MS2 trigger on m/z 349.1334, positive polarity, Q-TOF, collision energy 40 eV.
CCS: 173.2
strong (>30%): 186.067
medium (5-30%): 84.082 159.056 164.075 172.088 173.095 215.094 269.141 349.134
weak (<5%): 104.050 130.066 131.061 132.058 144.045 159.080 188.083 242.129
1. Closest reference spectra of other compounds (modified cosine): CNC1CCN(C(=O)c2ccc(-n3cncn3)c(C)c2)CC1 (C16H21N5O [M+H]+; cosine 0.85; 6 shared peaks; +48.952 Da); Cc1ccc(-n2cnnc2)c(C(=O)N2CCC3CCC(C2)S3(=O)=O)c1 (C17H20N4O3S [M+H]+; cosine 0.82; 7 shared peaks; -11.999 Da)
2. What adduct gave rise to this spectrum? [M+H]+
3. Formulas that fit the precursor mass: C16H20N4O3S (+1.5 ppm), C14H25N2O4PS (-3.3 ppm), C12H24F3N2O2PS (+3.7 ppm), C13H16N8O4 (-9.6 ppm); 86 CHNOPSFCl formulas within 10 ppm
4. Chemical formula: C16H20N4O3S
5. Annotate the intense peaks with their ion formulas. 269.141 C15H17N4O+, 215.094 C11H11N4O+, 186.067 C10H8N3O+, 173.095 C12H13O+, 84.082 C5H10N+
6. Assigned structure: c1nncn1-c1ccc(C)cc1C(=O)N1CCCC(S(C)(=O)=O)C1
7. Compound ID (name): 3-methanesulfonyl-1-[5-methyl-2-(4H-1,2,4-triazol-4-yl)benzoyl]piperidine
